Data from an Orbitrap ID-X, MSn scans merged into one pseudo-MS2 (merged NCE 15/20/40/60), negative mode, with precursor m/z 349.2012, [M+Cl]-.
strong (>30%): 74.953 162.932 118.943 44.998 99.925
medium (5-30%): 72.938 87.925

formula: C15H30N4O3
smiles: COCCNC(=O)NCC1CCN(C(=O)NC(C)(C)C)CC1
